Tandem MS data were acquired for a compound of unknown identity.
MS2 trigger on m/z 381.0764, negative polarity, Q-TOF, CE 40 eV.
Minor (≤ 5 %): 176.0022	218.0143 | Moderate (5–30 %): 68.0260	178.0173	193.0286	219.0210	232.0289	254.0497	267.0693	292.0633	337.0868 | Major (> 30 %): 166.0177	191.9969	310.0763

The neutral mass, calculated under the [M-H]- assumption, is 381.0764 + 1.0073 = 382.0837 Da.
Taking C19H15ClN4O3 from the 186 candidates at 10 ppm (+1.1 ppm error, RDBE 14).
Top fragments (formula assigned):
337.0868 C18H14ClN4O-, loss of carbon dioxide (CO2)
232.0289 C11H7ClN3O-, loss of C8H7NO2
193.0286 C8H6ClN4-, loss of C11H8O3
178.0173 C8H5ClN3-, loss of C11H9NO3
176.0022 C8H3ClN3-, loss of C11H11NO3
68.0260 C2H2N3-, loss of C17H12ClNO3
The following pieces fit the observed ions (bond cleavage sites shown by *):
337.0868 *c1ccccc1CC(*)(C)C(=O)Nc1cc(Cl)ccc1-n1cncn1
193.0286 *Nc1cc(Cl)ccc1-n1cncn1
178.0173 *c1cc(Cl)ccc1-n1cncn1
176.0022 *c1cc(Cl)ccc1-n1cncn1
Assigned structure CC1(C(=O)Nc2cc(Cl)ccc2-n2cncn2)Cc2ccccc2C(=O)O1; molecular formula C19H15ClN4O3.
